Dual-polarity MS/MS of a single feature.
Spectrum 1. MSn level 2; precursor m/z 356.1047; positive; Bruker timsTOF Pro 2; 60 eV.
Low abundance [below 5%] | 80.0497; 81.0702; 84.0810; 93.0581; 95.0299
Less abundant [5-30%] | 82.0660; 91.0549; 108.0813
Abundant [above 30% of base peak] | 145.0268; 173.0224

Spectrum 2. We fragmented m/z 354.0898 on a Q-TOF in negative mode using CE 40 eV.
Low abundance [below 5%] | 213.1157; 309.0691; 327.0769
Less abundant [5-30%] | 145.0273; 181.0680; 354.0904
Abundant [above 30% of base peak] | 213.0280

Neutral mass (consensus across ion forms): 355.0974 from 356.1047 as [M+H]+; 355.0971 from 354.0898 as [M-H]-
1. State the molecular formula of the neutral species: C16H16F3N3OS
2. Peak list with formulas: from the [M+H]+ precursor, 145.0268 C7H4F3+, 84.0810 C5H10N+, 82.0660 C5H8N+
3. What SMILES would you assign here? O=C(Nc1ncc(C2CCNCC2)s1)c1ccc(C(F)(F)F)cc1
